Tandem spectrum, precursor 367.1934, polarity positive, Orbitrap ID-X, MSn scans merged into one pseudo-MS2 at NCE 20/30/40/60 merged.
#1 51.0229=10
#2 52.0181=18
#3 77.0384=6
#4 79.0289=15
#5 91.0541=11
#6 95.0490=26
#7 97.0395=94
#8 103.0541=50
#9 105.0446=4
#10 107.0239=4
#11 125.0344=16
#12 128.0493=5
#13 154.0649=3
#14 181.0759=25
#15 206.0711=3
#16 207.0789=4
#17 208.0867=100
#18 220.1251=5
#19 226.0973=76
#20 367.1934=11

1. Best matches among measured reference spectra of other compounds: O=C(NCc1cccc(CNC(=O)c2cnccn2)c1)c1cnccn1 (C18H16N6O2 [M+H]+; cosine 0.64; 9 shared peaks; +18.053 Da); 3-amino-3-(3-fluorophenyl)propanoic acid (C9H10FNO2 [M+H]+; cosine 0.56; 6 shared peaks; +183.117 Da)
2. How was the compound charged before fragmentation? [M+H-H2O]+
3. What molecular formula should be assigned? C19H25BN4O4
4. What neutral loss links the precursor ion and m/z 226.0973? C6H12BNO2
5. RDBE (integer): 10
6. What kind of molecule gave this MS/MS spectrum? Organic acids and derivatives > Carboxylic acids and derivatives > Amino acids, peptides, and analogues
7. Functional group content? amide, benzene ring
8. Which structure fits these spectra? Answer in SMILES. CC(C)CC(NC(=O)C(Cc1ccccc1)NC(=O)c1cnccn1)B(O)O
9. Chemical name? Bortezomib
